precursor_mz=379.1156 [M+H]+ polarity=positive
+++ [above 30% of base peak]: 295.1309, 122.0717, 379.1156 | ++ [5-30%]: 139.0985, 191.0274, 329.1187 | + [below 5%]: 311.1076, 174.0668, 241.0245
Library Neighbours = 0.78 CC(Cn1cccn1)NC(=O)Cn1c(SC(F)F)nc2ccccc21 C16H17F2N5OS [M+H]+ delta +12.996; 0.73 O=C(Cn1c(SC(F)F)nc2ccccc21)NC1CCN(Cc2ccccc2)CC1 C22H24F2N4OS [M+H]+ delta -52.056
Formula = C16H16F2N6OS
Smiles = c12ccccc1nc(SC(F)F)n2CC(=O)NCCNc1cnccn1
Instrument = Bruker timsTOF Pro 2
Collision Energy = 20 eV
Ccs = 182.1
